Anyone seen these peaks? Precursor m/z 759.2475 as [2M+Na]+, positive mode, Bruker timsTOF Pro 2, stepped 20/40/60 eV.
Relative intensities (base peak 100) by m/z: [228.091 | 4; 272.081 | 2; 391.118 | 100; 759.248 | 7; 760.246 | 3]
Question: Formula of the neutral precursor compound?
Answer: C19H17FN4O3
Question: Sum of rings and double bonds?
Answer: 13
Question: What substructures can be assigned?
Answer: carboxylic acid, amide, benzene ring, aryl fluoride
Question: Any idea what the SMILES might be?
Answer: c1c(F)cccc1-n1nc(C(=O)Nc2ccccc2C(=O)O)nc1C(C)C
